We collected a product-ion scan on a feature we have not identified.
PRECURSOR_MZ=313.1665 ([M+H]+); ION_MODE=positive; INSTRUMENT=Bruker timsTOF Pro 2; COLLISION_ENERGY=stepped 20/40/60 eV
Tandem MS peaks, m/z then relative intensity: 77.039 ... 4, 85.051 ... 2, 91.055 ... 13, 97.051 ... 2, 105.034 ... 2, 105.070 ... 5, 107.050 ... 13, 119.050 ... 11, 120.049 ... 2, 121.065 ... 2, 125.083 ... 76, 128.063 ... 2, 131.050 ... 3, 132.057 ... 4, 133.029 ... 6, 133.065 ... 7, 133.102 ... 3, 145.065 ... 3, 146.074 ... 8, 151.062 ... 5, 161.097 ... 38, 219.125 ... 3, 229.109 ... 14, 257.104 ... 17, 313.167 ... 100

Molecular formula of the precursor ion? C17H21N4O2+. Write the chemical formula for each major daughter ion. 257.104 C13H13N4O2+; 229.109 C12H13N4O+; 161.097 C11H13O+; 133.065 C9H9O+; 125.083 C5H9N4+; 119.050 C8H7O+; 107.050 C7H7O+; 91.055 C7H7+. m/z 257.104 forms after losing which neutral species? C4H8. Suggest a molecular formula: C17H20N4O2. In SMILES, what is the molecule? O=C(Nc1nncn1C1CC1)C1CC(C)(C)Oc2ccccc21.
